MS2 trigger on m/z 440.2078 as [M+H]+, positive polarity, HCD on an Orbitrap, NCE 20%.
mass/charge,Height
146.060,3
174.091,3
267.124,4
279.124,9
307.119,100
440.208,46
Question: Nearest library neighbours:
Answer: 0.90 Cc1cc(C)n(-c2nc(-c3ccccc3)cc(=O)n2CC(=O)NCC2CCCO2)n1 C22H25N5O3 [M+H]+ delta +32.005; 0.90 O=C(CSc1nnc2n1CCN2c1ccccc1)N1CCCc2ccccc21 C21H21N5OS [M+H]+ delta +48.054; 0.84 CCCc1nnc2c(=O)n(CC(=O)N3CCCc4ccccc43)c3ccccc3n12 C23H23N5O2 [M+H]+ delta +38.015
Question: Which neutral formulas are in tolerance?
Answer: C20H32F3NO4S (+0.2 ppm), C26H25N5O2 (-0.7 ppm), C20H36Cl2FN3S (+3.2 ppm), C15H28ClF2N9O2 (-3.9 ppm); 62 CHNOPSFCl formulas within 5 ppm
Question: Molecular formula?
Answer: C26H25N5O2
Question: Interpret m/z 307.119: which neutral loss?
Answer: C9H11N
Question: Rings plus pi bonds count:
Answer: 17
Question: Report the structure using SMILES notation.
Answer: Cc1cc(C)n(-c2nc(-c3ccccc3)cc(=O)n2CC(=O)N2CCCc3ccccc32)n1
